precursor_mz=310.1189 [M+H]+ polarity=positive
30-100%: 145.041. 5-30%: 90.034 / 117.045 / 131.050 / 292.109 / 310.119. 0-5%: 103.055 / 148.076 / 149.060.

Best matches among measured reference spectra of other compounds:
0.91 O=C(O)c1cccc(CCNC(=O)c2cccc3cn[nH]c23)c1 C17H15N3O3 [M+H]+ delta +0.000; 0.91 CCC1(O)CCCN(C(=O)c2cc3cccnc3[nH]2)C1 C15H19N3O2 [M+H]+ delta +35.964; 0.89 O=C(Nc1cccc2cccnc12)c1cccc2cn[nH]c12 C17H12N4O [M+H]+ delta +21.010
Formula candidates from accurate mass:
C17H15N3O3 (+0.9 ppm), C14H19ClF3NO (+2.9 ppm), C13H19F3NO2P (+3.5 ppm), C14H19N3O3S (-10.0 ppm); 40 CHNOPSFCl formulas within 10 ppm
Assigned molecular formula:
C17H15N3O3
Structure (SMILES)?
O=C(O)c1ccc(CCNC(=O)c2cccc3cn[nH]c23)cc1
MS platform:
Bruker timsTOF Pro 2
CE:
stepped 20/40/60 eV
Collision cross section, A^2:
163.3
